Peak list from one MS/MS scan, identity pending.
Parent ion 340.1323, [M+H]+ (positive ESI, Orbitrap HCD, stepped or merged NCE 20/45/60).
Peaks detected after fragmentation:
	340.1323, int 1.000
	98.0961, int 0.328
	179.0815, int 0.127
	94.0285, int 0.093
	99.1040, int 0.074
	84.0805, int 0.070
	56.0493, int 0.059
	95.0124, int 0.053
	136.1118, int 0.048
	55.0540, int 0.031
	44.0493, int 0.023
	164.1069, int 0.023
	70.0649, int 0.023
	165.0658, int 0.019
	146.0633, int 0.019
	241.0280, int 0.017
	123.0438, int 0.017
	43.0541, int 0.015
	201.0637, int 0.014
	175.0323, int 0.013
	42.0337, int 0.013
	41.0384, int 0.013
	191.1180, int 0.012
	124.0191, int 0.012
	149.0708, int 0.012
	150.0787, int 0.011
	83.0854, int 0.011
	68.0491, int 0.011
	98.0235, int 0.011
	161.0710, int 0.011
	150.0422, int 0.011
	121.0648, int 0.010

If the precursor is [M+H]+, then M = 340.1323 - 1.0073 = 339.1250 Da.
Elemental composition C15H21N3O4S (-0.7 ppm, RDBE 7), picked from 30 formulas within 5 ppm.
Annotated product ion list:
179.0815 C9H11N2O2+, loss of C6H11NO2S
99.1040 C6H13N+, loss of C9H9N2O4S
98.0961 C6H12N+, loss of C9H10N2O4S
94.0285 C5H4NO+, loss of C10H18N2O3S
84.0805 C5H10N+, loss of C10H12N2O4S; tetrahydropyridinium (piperidine type)
56.0493 C3H6N+, loss of C12H16N2O4S
55.0540 C4H7+, loss of C11H15N3O4S
Fragment-to-structure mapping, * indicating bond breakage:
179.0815 *c1ccc(-c2nnc(C(C)C)o2)o1
99.1040 *N1CCC(C)CC1
98.0961 *N1CCC(C)CC1
84.0805 *C1CCN(*)CC1
The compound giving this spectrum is 4-METHYL-1-({5-[5-(PROPAN-2-YL)-1,3,4-OXADIAZOL-2-YL]FURAN-2-YL}SULFONYL)PIPERIDINE, C15H21N3O4S, SMILES CC1CCN(S(=O)(=O)c2ccc(-c3nnc(C(C)C)o3)o2)CC1.
